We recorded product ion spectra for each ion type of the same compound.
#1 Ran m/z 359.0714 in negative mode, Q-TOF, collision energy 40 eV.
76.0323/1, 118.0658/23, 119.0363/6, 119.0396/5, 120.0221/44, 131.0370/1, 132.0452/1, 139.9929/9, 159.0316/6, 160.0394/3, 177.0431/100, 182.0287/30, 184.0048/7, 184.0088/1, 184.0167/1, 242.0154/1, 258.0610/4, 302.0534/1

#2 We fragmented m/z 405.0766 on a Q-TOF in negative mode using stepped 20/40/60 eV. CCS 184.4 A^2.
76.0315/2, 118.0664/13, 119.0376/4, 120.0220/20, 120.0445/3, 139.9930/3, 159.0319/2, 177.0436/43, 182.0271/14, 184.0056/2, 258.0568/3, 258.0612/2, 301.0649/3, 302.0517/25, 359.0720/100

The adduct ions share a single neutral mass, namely 360.0787 from 359.0714 as [M-H]-; 360.0784 from 405.0766 as [M+HCOO]-.
Question: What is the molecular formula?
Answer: C17H16N2O5S
Question: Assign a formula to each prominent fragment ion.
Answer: from the [M-H]- precursor, 182.0287 C8H8NO2S-; 177.0431 C9H7NO3-; 139.9929 C6H4O2S-; 120.0221 C7H4O2-; 118.0658 C8H8N-
Question: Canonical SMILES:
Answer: NC(=O)COC(=O)c1cccc(S(=O)(=O)N2CCc3ccccc32)c1
Question: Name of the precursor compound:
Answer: carbamoylmethyl 3-(2,3-dihydro-1H-indole-1-sulfonyl)benzoate
